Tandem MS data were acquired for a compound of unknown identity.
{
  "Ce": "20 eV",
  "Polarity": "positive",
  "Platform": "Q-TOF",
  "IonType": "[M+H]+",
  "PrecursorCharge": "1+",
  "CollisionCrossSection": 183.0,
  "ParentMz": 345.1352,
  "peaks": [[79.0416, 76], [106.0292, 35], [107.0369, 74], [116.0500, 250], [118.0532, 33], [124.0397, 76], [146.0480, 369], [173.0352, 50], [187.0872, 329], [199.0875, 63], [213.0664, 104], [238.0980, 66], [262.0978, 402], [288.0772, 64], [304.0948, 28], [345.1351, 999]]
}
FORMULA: C20H16N4O2
SMILES: C=CCN(Cc1cccc(C#N)c1)C(=O)c1cc(-c2ccncc2)on1
NAME: N-[(3-cyanophenyl)methyl]-N-(prop-2-en-1-yl)-5-(pyridin-4-yl)-1,2-oxazole-3-carboxamide
